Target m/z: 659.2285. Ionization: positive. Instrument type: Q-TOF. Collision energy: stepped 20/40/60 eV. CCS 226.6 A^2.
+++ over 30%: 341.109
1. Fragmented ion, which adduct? [2M+Na]+
2. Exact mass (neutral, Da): 318.1191
3. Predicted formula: C14H17F3N2O3
